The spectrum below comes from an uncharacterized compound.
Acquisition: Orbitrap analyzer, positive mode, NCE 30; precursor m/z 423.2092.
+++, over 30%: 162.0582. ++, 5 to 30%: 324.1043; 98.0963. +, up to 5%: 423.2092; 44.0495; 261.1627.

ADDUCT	[M+H]+
FORMULA	C17H34N4O4S2
SMILES	O=S(=O)(N1CCCCCC1)N1CCCN(S(=O)(=O)N2CCCCCC2)CC1
